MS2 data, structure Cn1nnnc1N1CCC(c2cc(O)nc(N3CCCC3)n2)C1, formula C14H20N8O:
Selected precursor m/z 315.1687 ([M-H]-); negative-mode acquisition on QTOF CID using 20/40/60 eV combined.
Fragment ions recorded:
#	m/z	relative abundance
1	315.1691	100
2	190.0985	50
3	231.1255	48
4	204.1137	11
5	258.1357	9
6	162.0673	5
7	177.0901	3
8	229.1103	3
9	230.1167	3
10	287.1616	3
